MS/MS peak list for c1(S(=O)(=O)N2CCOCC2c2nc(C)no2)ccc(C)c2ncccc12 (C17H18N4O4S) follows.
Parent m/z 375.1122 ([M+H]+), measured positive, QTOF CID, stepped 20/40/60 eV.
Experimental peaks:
#MZ,norm. int. %
115.0547,7
116.0529,3
117.0570,3
141.0577,6
142.0657,72
143.0735,90
160.0762,3
190.0329,2
206.0273,4
208.0425,7
291.0798,3
375.1129,100
